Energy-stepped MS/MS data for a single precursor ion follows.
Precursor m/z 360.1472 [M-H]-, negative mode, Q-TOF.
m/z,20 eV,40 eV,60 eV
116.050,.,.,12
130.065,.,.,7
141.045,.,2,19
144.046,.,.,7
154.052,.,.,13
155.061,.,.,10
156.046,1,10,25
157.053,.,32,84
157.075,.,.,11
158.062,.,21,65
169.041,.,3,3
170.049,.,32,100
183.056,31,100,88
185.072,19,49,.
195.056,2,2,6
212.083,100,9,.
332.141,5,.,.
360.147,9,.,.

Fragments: 212.083 C12H10N3O-; 185.072 C11H9N2O-; 183.056 C11H7N2O-; 158.062 C10H8NO-; 157.075 C10H9N2-; 157.053 C8H5N4-; 156.046 C10H6NO-; 155.061 C10H7N2-
Formula: C20H19N5O2
Smiles: C#CCCC1(CCC(=O)N2CC(C#N)C3(C2)C(=O)Nc2ccccc23)N=N1
